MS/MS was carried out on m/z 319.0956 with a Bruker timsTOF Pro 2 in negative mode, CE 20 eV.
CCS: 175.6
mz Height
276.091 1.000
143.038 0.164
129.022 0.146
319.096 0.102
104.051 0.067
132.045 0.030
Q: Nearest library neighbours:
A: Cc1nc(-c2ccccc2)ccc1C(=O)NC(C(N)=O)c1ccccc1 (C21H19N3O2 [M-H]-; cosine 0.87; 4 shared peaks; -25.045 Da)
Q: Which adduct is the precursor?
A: [M-H]-
Q: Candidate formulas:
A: C15H16F4O3 (-2.1 ppm), C15H17ClN4O2 (-3.5 ppm), C10H14F2N6O4 (-4.9 ppm), C8H19ClF2N6OS (+9.7 ppm); 72 CHNOPSFCl formulas within 10 ppm
Q: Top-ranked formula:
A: C15H17ClN4O2
Q: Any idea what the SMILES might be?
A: Cc1nn(CC(=O)NC(C(N)=O)c2ccccc2)c(C)c1Cl
